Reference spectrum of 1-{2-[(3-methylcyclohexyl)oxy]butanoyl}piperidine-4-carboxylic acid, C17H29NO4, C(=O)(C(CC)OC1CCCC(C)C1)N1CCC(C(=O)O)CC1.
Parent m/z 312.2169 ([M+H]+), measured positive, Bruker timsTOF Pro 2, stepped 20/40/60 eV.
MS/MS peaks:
strong (>30%): 216.125 [C10H18NO4+]
medium (5-30%): 84.081 [C5H10N+] 112.077 [C6H10NO+] 130.087 [C6H12NO2+] 156.067 [C7H10NO3+] 312.218 [C17H30NO4+]
weak (<5%): 97.102 [C7H13+] 110.061 [C6H8NO+] 128.072 [C6H10NO2+] 170.119 [C9H16NO2+] 198.114 [C10H16NO3+]
